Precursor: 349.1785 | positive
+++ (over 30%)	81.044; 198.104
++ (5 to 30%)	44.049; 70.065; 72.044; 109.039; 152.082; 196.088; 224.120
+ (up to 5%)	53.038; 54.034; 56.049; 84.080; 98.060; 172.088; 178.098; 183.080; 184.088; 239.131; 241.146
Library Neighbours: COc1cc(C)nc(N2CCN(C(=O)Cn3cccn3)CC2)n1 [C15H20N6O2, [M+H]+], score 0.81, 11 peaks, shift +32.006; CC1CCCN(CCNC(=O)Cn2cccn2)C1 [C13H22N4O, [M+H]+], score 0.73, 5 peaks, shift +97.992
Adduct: [M+H]+
Neutral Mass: 348.1710
Candidate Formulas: C16H21FN6O2 (+0.6 ppm), C11H24F4N6S (-2.0 ppm), C13H25ClF4N4 (+2.4 ppm); 25 CHNOPSFCl formulas within 5 ppm
Formula: C16H21FN6O2
Precursor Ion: C16H22FN6O2+
Fragments: 224.120 C11H15FN3O+; 198.104 C9H13FN3O+; 196.088 C9H11FN3O+; 152.082 C7H10N3O+; 109.039 C5H5N2O+; 81.044 C4H5N2+; 72.044 C3H6NO+; 70.065 C4H8N+
Smiles: CC(C)c1nc(N2CCN(C(=O)Cn3cccn3)CC2)[nH]c(=O)c1F
Instrument: Orbitrap ID-X
Collision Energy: NCE 60
